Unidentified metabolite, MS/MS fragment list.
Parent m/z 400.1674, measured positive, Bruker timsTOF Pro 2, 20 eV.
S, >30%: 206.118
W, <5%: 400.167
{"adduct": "[M+H]+", "neutral_mass": "399.1594", "precursor_ion": "C21H23FN3O4+", "fragments": "206.118 C12H16NO2+", "formula": "C21H22FN3O4", "rdbe": "12", "groups": "methoxy, tertiary amine, benzene ring, aryl fluoride", "smiles": "COc1cc2c(cc1OC)CN(Cc1nc(COc3ccc(F)cc3)no1)CC2"}
